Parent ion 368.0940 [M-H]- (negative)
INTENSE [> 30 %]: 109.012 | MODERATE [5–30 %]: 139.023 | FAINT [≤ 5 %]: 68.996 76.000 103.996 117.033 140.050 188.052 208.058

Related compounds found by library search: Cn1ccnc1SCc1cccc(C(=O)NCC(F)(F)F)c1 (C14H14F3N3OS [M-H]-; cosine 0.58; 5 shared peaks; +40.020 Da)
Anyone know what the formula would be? C18H18F3NO2S
Label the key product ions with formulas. 188.052 C11H7FNO-; 109.012 C6H5S-; 76.000 C2F2N-
Tentative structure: O=C(NC(CCc1ccccc1)C(F)(F)F)c1cc2c(s1)CCOC2
Which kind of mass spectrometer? Bruker timsTOF Pro 2
Which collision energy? 60 eV
Collision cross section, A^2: 189.6
